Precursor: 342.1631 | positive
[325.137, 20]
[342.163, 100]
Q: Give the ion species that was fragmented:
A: [M+H]+
Q: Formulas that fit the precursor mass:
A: C18H25ClFNO2 (+0.1 ppm), C11H19N9O4 (-0.5 ppm), C19H23N3OS (-1.1 ppm), C15H26ClF2NO3 (-3.2 ppm); 19 CHNOPSFCl formulas within 5 ppm
Q: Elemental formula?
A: C19H23N3OS
Q: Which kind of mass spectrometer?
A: Orbitrap ID-X
Q: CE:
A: NCE 20
